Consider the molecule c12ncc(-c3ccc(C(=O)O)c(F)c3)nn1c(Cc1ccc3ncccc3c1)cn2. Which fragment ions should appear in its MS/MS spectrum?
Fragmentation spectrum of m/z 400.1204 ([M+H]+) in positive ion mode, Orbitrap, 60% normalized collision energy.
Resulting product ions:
strong (>30%): 143.073 166.065 167.073 169.076 181.076 208.087
medium (5-30%): 142.065 [C10H8N+] 168.068
